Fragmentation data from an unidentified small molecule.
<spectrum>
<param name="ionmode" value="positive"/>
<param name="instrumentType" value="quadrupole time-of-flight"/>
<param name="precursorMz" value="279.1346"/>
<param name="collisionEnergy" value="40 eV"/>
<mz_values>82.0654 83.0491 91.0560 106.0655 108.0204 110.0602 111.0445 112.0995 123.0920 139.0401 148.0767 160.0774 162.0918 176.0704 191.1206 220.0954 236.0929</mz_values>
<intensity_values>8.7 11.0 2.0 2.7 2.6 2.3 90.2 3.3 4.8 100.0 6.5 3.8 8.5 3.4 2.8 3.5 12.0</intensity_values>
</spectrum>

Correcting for [M+H-CH3OH]+, the parent compound comes out at 279.1346 + 31.0189 = 310.1535 Da.
10 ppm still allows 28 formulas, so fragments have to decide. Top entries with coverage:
C12H23FN2O6 -1.5 ppm, 90%
C15H22N2O5 +2.1 ppm, 99%
C10H23ClN6O3 +4.9 ppm, 95%
C9H23N6O4P +5.5 ppm, 99%
Parsimony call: C15H22N2O5 (+2.1 ppm, RDBE 6) beats C9H23N6O4P, which covers the fragments equally but needs more heteroatom kinds.
Interpreting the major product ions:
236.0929 C12H14NO4+, loss of C2H5N
139.0401 C7H7O3+, loss of C7H12N2O
111.0445 C6H7O2+, loss of C8H12N2O2
83.0491 C5H7O+, loss of C9H12N2O3
82.0654 C5H8N+, loss of C9H11NO4
Hit: 2-(methoxymethyl)-1-[5-(methoxymethyl)furan-2-carbonyl]-N-methylpyrrolidine-2-carboxamide, C15H22N2O5, CNC(=O)C1(COC)CCCN1C(=O)c1ccc(COC)o1
